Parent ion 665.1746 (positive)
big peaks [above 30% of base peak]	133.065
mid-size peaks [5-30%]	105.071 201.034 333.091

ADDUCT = [2M+H]+
NEUTRAL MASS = 332.0831
FORMULA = C16H16N2O4S
SMILES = NS(=O)(=O)c1ccc(C(=O)NC2CCOc3ccccc32)cc1
INSTRUMENT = Bruker timsTOF Pro 2
COLLISION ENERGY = 20/40/60 eV combined
CCS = 252.1
